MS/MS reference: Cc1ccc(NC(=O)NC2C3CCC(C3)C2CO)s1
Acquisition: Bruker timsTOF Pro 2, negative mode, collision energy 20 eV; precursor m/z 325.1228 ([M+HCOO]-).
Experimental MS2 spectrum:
85.013 2% [C4H5S-]; 112.023 14% [C5H6NS-]; 166.087 100% [C9H12NO2-]; 279.117 75% [C14H19N2O2S-]
